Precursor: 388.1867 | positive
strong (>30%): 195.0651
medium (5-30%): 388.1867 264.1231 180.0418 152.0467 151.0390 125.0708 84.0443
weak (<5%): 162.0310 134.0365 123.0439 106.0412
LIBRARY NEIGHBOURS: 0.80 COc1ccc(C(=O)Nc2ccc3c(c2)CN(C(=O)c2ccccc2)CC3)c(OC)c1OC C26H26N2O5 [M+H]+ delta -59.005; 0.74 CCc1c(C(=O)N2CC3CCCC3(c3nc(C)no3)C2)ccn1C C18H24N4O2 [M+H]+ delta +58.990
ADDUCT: [M+H]+
CANDIDATE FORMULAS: C20H25N3O5 (0.0 ppm), C16H32F2NO3PS (-3.7 ppm), C17H32ClF2NO2S (-4.2 ppm); 39 CHNOPSFCl formulas within 5 ppm
FORMULA: C20H25N3O5
SMILES: COc1ccc(C(=O)N2CCC(Oc3cc(C)nc(C)n3)C2)c(OC)c1OC
INSTRUMENT: Orbitrap ID-X
COLLISION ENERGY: stepped or merged NCE 20/30/60
